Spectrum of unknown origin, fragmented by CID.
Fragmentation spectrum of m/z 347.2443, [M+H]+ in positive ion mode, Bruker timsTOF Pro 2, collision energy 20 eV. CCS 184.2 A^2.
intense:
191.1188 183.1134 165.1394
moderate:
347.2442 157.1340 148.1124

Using [M+H]+, the arithmetic 347.2443 - 1.0073 gives 346.2370 Da for M.
Neutral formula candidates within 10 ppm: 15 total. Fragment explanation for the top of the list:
C19H30N4O2 +0.4 ppm, 100%
C16H31FN4O3 -2.9 ppm, 70%
C14H31ClN8 +2.9 ppm, 87%
C17H35N2O3P -4.3 ppm, 70%
C12H27FN10O +4.9 ppm, 75%
The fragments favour C19H30N4O2 (+0.4 ppm; RDBE 7).
Explained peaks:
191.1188 C11H15N2O+, loss of C8H16N2O
183.1134 C9H15N2O2+, loss of C10H16N2
165.1394 C10H17N2+, loss of C9H14N2O2
157.1340 C8H17N2O+, loss of C11H14N2O
148.1124 C10H14N+, loss of C9H17N3O2
Matched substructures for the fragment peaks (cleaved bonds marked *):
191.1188 *C(=O)NC(c1ncccc1C)C(C)C
183.1134 *C(=O)NCC1CN2CCCC2CO1
165.1394 *NC(c1ncccc1C)C(C)C
157.1340 *NCC1CN2CCCC2CO1
The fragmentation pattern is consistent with Cc1cccnc1C(NC(=O)NCC1CN2CCCC2CO1)C(C)C, formula C19H30N4O2.
Any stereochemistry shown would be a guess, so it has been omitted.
